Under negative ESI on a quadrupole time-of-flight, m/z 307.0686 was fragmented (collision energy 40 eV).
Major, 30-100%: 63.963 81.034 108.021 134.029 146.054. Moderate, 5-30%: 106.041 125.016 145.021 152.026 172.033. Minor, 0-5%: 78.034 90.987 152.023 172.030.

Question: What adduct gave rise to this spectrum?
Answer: [M-H]-
Question: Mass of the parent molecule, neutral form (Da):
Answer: 308.0755
Question: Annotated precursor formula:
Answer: C10H13F2N4O3S-
Question: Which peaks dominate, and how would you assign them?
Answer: 146.054 C5H6F2N3-; 134.029 C4H8NO2S-; 108.021 C4H2N3O-; 81.034 C5H5O-; 63.963 O2S-
Question: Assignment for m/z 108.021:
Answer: C4H2N3O-
Question: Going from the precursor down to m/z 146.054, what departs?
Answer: C5H7NO3S
Question: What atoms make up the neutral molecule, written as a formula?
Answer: C10H14F2N4O3S
Question: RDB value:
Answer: 5
Question: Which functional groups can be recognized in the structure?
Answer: urea, pyrazole
Question: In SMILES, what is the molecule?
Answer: O=C(Nc1cnn(CC(F)F)c1)N1CCS(=O)(=O)CC1
